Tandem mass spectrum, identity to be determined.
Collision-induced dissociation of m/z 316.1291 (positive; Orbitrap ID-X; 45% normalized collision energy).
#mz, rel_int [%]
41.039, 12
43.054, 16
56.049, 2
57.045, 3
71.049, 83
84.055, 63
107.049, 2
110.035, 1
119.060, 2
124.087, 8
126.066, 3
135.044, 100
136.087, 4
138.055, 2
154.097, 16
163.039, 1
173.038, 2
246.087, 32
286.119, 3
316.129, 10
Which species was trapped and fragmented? [M+H]+. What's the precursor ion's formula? C16H18N3O4+. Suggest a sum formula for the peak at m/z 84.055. C3H6N3+. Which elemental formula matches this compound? C16H17N3O4. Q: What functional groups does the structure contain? amide; benzene ring; pyrazole. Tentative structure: O=C(Cc1ccc2c(c1)OCO2)Nc1cnn(C2CCOC2)c1.
